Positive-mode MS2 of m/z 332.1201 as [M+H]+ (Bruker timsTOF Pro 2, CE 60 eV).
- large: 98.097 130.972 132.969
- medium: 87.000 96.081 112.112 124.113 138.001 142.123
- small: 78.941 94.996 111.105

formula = C14H22ClN3O2S
fragments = 130.972 C5H4ClS+, 124.113 C8H14N+, 98.097 C6H12N+
rdbe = 5
smiles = O=C(NCc1ccc(Cl)s1)NCC(O)CN1CCCCC1
name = 3-[(5-chlorothiophen-2-yl)methyl]-1-[2-hydroxy-3-(piperidin-1-yl)propyl]urea
